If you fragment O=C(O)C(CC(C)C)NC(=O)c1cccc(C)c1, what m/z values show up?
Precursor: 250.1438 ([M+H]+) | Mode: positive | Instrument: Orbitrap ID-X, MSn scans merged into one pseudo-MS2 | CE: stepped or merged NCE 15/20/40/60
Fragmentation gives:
**low [0-5%]** 63.023; 250.144 [C14H20NO3+]
**mid [5-30%]** 86.096 [C5H12N+]; 109.065; 204.138 [C13H18NO+]
**high [30-100%]** 65.038 [C5H5+]; 91.054 [C7H7+]; 119.049 [C8H7O+]
